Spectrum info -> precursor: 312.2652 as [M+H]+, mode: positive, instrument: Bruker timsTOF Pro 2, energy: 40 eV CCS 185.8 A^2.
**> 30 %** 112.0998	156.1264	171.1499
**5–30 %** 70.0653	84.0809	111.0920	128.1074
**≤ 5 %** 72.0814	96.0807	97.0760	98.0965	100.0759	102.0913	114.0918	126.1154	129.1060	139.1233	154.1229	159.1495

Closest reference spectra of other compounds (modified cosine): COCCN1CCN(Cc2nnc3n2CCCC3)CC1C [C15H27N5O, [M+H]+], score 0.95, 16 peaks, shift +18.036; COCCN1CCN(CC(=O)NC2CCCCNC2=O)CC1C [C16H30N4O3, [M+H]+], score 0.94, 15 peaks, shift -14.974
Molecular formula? C17H33N3O2
Write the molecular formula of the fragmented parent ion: C17H34N3O2+
Key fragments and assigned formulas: 171.1499 C9H19N2O+; 156.1264 C8H16N2O+; 112.0998 C6H12N2+; 111.0920 C6H11N2+; 70.0653 C4H8N+
Interpret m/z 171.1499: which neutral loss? C8H15NO
Annotated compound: N-cyclohexyl-3-[4-(2-methoxyethyl)-3-methylpiperazin-1-yl]propanamide
Deduced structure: COCCN1CCN(CCC(=O)NC2CCCCC2)CC1C
